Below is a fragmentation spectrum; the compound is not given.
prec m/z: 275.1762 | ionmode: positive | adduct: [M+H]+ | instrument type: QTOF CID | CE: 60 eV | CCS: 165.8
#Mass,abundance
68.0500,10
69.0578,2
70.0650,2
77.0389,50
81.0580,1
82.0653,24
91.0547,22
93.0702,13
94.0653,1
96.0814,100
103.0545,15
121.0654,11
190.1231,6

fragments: 103.0545 C8H7+; 96.0814 C6H10N+; 91.0547 C7H7+; 82.0653 C5H8N+; 77.0389 C6H5+
diagnostic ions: 77.0389 = phenyl; 70.0650 = pyrrolinium (proline/pyrrolidine immonium)
formula: C16H22N2O2
rdbe: 7
smiles: c1cccc(OCCN2CCCC2C(=O)NC2CC2)c1
